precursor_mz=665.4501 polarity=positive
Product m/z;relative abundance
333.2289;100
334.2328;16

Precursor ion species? [2M+H]+. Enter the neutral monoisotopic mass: 332.2212. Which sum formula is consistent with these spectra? C18H28N4O2. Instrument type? Bruker timsTOF Pro 2. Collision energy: 20 eV. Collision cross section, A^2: 263.6.
